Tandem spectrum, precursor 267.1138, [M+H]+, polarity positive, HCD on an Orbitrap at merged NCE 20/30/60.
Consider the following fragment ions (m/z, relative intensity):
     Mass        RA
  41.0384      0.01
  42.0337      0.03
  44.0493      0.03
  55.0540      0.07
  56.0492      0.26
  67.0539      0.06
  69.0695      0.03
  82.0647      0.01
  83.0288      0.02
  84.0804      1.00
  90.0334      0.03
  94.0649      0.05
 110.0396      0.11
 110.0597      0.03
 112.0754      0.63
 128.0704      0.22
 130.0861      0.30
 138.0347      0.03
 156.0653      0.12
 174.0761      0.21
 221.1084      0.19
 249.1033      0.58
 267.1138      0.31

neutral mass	266.1067
formula	C13H15FN2O3
groups	carboxylic acid; urea; benzene ring; piperidine; aryl fluoride
smiles	O=C(O)C1CCCN(C(=O)Nc2ccccc2F)C1
